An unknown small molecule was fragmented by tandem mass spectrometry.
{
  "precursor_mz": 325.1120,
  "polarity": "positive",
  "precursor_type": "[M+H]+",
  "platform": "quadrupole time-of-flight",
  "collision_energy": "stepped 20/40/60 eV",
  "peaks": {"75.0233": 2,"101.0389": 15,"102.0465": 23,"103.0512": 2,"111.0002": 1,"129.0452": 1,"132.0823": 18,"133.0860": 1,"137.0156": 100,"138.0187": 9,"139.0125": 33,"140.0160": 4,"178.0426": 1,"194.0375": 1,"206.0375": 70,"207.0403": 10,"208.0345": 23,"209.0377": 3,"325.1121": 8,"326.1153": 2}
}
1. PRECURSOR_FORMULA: C16H19ClFN2O2+
2. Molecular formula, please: C16H18ClFN2O2
3. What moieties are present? alcohol; tertiary amine; benzene ring; pyrrolidine; aryl chloride
4. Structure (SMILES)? Cc1nc(CN2CC(F)CC2CO)oc1-c1ccc(Cl)cc1
